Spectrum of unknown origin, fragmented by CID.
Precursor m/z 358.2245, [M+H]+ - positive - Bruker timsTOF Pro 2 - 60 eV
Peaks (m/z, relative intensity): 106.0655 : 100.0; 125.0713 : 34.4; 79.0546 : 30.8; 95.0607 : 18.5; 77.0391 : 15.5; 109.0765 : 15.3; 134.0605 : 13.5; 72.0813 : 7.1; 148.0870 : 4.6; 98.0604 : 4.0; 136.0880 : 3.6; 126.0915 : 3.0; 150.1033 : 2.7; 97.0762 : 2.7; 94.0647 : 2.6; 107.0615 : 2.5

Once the [M+H]+ adduct is accounted for, M = 358.2245 - 1.0073 = 357.2172 Da.
formula_candidates=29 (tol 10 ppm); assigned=C19H27N5O2; error=+2.1 ppm; rdbe=9
Annotated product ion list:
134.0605 C8H8NO+, loss of C11H20N4O
125.0713 C6H9N2O+, loss of C13H19N3O
109.0765 C6H9N2+, loss of C13H19N3O2
106.0655 C7H8N+, loss of C12H20N4O2
95.0607 C5H7N2+, loss of C14H21N3O2
77.0391 C6H5+, loss of C13H23N5O2
72.0813 C4H10N+, loss of C15H18N4O2
Pieces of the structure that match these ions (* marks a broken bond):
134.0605 *C(=O)c1cc[nH]c1C1CC1
125.0713 *CNC(=O)c1cc[nH]c1*
106.0655 *c1cc[nH]c1C1CC1
95.0607 *C(*)c1cnn(C)c1
Identified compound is 2-cyclopropyl-N-{[(2S,3S)-4-ethyl-3-(1-methyl-1H-pyrazol-4-yl)morpholin-2-yl]methyl}-1H-pyrrole-3-carboxamide; C19H27N5O2; CCN1CCOC(CNC(=O)c2cc[nH]c2C2CC2)C1c1cnn(C)c1
